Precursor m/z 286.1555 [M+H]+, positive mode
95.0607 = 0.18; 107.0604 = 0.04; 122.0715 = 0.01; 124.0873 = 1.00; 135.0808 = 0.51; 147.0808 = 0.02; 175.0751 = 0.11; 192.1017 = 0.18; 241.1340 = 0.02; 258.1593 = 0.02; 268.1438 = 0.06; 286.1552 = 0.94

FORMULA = C16H19N3O2
SMILES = COc1cccc(C(C)C(=O)N2CCc3[nH]ncc3C2)c1
NAME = 2-(3-methoxyphenyl)-1-{1H,4H,5H,6H,7H-pyrazolo[4,3-c]pyridin-5-yl}propan-1-one
INSTRUMENT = Bruker timsTOF Pro 2
COLLISION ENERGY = 20 eV
CCS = 168.1
